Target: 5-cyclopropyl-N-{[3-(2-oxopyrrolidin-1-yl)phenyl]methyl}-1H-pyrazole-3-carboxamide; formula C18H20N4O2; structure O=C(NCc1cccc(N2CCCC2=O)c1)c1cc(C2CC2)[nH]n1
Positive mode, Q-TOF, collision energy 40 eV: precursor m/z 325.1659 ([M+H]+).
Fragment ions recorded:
91.054 6
105.070 3
118.066 9
119.073 5
129.070 5
130.066 6
131.073 6
132.081 5
135.056 4
144.081 2
146.097 33
174.092 100
CCS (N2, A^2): 178.7
